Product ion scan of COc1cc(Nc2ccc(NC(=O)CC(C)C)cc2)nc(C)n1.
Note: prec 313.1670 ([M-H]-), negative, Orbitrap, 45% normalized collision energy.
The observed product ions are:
# mz;abundance
313.1670;79
298.1436;11
297.1356;100
256.1091;30
254.1301;13
241.0730;43
229.1095;33
228.1016;9
215.1193;4
214.0860;40
213.0780;6
